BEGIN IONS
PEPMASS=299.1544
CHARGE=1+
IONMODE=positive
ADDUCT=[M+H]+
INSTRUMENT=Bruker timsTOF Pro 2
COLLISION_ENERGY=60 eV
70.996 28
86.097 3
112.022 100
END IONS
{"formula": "C13H22N4O2S", "precursor_ion": "C13H23N4O2S+", "fragments": "112.022 C5H6NS+", "name": "2-({methyl[(2-methyl-1,3-thiazol-4-yl)methyl]carbamoyl}amino)-N-propylpropanamide", "smiles": "CCCNC(=O)C(C)NC(=O)N(C)Cc1csc(C)n1"}
